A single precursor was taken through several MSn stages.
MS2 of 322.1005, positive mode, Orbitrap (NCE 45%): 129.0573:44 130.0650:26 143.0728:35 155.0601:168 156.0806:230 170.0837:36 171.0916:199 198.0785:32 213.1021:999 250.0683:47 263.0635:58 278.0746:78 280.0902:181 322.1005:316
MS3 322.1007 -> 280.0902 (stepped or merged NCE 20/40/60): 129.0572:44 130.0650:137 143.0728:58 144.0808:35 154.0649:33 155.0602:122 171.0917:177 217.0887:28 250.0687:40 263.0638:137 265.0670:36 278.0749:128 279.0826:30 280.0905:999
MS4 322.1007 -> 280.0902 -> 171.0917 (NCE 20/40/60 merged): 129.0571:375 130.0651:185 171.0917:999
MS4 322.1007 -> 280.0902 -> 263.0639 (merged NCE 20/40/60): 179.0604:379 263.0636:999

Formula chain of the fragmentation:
C18H16N3OS+ -(C2H2O)-> C16H14N3S+ -(C5H3NS)-> C11H11N2+
C18H16N3OS+ -(C2H2O)-> C16H14N3S+ -(H3N)-> C16H11N2S+
adduct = [M+H]+
formula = C18H15N3OS
smiles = CC(=O)N1N=C(c2cccs2)CC1c1ccc2ncccc2c1
